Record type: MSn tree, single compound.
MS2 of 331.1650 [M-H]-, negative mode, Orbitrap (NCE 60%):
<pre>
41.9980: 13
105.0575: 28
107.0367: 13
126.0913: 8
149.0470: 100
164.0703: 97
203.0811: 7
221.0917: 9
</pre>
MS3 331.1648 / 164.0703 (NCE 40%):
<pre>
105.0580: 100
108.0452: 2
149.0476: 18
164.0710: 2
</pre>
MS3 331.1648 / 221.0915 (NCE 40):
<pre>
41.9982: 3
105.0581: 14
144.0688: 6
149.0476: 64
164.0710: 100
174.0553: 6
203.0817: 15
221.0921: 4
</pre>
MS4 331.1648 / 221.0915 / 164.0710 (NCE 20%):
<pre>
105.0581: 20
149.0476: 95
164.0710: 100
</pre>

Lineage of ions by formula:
C18H23N2O4-, minus C7H10O gives C11H13N2O3-, minus C2H3NO gives C9H10NO2-
FORMULA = C18H24N2O4
SMILES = COC(=O)c1ccc(NC(=O)CNC(=O)C2CCCCC2)c(C)c1
NAME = Methyl 4-(2-(cyclohexanecarboxamido)acetamido)-3-methylbenzoate
